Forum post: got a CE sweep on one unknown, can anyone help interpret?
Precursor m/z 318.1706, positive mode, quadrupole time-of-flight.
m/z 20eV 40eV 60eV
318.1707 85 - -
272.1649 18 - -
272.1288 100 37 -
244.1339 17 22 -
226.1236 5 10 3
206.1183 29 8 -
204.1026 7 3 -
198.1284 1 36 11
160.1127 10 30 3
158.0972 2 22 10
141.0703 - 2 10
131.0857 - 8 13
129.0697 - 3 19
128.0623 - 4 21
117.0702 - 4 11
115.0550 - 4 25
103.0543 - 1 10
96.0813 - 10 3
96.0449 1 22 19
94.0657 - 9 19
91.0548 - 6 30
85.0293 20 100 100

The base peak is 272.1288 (C16H18NO3+) when the collision energy is low and 85.0293 (C4H5O2+) when it is high.
adduct: [M+H]+
fragments: 272.1649 C17H22NO2+; 272.1288 C16H18NO3+; 244.1339 C15H18NO2+; 206.1183 C12H16NO2+; 198.1284 C14H16N+; 160.1127 C11H14N+; 158.0972 C11H12N+; 141.0703 C11H9+
formula: C18H23NO4
smiles: CCOC1CC1C(=O)N1CCC(C(=O)O)(c2ccccc2)CC1
name: 1-(2-ethoxycyclopropanecarbonyl)-4-phenylpiperidine-4-carboxylic acid
